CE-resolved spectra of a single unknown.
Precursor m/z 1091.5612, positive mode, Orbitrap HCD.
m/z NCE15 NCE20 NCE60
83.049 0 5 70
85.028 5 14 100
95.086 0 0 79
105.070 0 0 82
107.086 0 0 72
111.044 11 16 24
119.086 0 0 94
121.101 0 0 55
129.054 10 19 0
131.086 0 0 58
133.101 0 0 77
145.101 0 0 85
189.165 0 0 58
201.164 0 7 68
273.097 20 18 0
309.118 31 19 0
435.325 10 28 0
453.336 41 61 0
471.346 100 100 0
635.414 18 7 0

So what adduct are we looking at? [M+H]+. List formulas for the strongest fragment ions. 635.414 C36H59O9+, 309.118 C12H21O9+, 273.097 C12H17O7+, 129.054 C6H9O3+, 85.028 C4H5O2+. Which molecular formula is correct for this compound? C53H86O23. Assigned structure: CC1OC(OC2C(OC(=O)C34CCC(C)(C)CC3C3=CCC5C6(C)CC(O)C(OC7OC(CO)C(O)C(O)C7O)C(C)(CO)C6CCC5(C)C3(C)CC4)OC(CO)C(O)C2O)C(O)C(O)C1OC1OCC(O)C(O)C1O. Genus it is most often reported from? Polygala.
